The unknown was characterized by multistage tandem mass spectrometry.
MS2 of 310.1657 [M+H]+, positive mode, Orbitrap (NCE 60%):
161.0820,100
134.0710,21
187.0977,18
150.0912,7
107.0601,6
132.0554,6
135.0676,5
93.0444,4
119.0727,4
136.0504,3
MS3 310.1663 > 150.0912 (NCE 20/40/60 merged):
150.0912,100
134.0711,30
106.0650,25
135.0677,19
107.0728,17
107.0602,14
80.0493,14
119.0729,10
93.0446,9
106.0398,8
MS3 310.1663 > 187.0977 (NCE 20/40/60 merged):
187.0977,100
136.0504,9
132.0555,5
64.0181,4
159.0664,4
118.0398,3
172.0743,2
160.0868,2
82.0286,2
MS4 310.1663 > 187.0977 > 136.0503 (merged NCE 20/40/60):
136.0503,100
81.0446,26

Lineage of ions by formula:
C17H20N5O+ -(C8H8N4)-> C9H12NO+
C17H20N5O+ -(C7H9NO)-> C10H11N4+
Q: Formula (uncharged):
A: C17H19N5O
Q: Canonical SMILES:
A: COc1cccc(N2CCN(c3nccn4nccc34)CC2)c1
